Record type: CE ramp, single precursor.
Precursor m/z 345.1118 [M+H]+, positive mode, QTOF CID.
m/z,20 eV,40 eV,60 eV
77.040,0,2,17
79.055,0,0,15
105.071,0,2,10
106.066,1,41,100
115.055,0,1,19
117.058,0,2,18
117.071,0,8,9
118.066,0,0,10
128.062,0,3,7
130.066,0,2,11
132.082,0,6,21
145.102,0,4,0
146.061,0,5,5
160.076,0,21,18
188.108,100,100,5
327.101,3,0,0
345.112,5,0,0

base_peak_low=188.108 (C12H14NO+); base_peak_high=106.066 (C7H8N+)
formula: C17H17ClN4O2
smiles: O=C(NCc1cccc(NC(=O)C2CCC2)c1)c1ncncc1Cl
name: 5-chloro-N-[(3-cyclobutaneamidophenyl)methyl]pyrimidine-4-carboxamide
